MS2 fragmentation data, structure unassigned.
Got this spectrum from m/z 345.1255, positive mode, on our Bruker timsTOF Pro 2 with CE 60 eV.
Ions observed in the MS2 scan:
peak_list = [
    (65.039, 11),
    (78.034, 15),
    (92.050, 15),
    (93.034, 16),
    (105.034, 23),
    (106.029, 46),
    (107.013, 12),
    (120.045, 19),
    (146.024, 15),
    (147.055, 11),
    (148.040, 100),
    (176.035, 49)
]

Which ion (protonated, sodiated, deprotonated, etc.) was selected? [M+H]+. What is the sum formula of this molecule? C18H17FN2O4. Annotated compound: N-[1-(3-fluorophenoxy)propan-2-yl]-3-oxo-3,4-dihydro-2H-1,4-benzoxazine-8-carboxamide. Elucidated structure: CC(COc1cccc(F)c1)NC(=O)c1cccc2c1OCC(=O)N2.
